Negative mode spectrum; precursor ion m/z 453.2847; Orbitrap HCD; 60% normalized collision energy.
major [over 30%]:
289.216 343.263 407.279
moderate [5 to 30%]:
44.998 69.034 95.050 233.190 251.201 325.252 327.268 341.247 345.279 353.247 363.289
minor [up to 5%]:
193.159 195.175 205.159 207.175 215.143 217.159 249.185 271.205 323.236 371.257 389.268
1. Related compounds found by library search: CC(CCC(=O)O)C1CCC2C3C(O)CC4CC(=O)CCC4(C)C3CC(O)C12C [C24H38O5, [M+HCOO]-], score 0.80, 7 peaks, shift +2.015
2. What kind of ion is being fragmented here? [M+HCOO]-
3. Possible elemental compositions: C24H40O5 (-2.6 ppm), C20H36F4N4 (-2.7 ppm), C15H34F2N10O (-4.9 ppm); 15 CHNOPSFCl formulas within 5 ppm
4. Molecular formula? C24H40O5
5. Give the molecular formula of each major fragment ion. 407.279 C24H39O5-; 343.263 C23H35O2-; 289.216 C19H29O2-; 95.050 C6H7O-; 69.034 C4H5O-
6. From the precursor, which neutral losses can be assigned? CH2O2 (formic acid from the adduct) to 407.279
7. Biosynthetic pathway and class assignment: Terpenoids; Steroids; Cholane steroids
8. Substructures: carboxylic acid, alcohol, steroid-type tetracycle
9. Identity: cholic acid
10. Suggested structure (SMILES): CC(CCC(=O)O)C1CCC2C3C(O)CC4CC(O)CCC4(C)C3CC(O)C12C
11. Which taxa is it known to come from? Homo sapiens, Caenorhabditis elegans
